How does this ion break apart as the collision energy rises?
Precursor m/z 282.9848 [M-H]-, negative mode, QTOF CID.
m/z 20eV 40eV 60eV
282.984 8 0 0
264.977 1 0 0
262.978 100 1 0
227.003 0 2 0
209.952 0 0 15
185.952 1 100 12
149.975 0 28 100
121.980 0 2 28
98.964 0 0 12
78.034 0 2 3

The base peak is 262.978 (C12H5Cl2N2O-) when the collision energy is low and 149.975 (C7HClNO-) when it is high.
Q: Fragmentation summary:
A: 262.978 C12H5Cl2N2O-; 185.952 C7H2Cl2NO-; 149.975 C7HClNO-; 121.980 C6HClN-
Q: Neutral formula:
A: C12H7Cl2FN2O
Q: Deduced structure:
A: O=C(Nc1cc(Cl)c(Cl)cc1F)c1cccnc1
